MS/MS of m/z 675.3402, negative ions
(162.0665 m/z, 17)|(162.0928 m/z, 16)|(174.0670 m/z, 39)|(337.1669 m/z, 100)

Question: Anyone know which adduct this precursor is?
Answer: [2M-H]-
Question: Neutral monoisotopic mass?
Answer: 338.1743
Question: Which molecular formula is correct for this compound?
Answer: C19H22N4O2
Question: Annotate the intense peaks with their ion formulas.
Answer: 337.1669 C19H21N4O2-, 174.0670 C9H8N3O-, 162.0928 C10H12NO-, 162.0665 C8H8N3O-
Question: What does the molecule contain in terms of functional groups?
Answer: amide, benzene ring, pyrazole, pyrimidine
Question: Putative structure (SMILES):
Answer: Cc1nc2cc(=O)[nH]n2c(C)c1CNC(=O)C(C)Cc1ccccc1
Question: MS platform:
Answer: Bruker timsTOF Pro 2
Question: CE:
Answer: 40 eV
Question: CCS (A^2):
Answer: 255.6
